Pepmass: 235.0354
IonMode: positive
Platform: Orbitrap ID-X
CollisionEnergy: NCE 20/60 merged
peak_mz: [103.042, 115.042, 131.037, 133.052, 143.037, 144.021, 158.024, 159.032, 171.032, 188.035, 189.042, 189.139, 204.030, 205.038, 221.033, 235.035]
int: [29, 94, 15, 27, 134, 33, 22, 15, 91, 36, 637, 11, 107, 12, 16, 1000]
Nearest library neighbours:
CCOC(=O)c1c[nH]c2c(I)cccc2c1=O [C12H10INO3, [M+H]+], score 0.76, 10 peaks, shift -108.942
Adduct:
[M+H]+
Formulas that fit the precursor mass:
C11H10N2S2 (-1.8 ppm), C10H6N2O5 (+1.9 ppm), C7H7FN2O6 (-3.0 ppm), C13H11ClS (+4.8 ppm), C13H5F3O (-4.8 ppm); 14 CHNOPSFCl formulas within 5 ppm
Formula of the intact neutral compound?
C10H6N2O5
Parent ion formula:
C10H7N2O5+
Product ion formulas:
189.042 C10H7NO3+, 188.035 C10H6NO3+, 171.032 C10H5NO2+, 143.037 C9H5NO+, 115.042 C8H5N+
Likely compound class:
Quinoline carboxylic acids
Canonical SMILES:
O=C(O)c1c[nH]c2c([N+](=O)[O-])cccc2c1=O
